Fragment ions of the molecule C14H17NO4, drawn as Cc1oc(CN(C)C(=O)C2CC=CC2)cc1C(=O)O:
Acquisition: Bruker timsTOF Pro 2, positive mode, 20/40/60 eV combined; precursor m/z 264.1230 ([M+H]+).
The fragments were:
m/e,Height,ion
139.0397,100.0,C7H7O3+
121.0289,42.4,C7H5O2+
126.0919,8.1,C7H12NO+
79.0180,7.2,C5H3O+
93.0340,6.4,C6H5O+
